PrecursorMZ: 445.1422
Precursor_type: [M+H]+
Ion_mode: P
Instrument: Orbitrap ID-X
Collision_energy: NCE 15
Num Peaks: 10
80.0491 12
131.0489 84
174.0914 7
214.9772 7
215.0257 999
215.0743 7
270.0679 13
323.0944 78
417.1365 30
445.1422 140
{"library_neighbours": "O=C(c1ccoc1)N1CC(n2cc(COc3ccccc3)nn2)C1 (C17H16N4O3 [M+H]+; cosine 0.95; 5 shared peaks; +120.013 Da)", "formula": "C25H21ClN4O2", "fragments": "215.0257 C13H8ClO+; 131.0489 C9H7O+", "smiles": "O=C(c1ccc(-c2cccc(Cl)c2)cc1)N1CC(n2cc(COc3ccccc3)nn2)C1"}
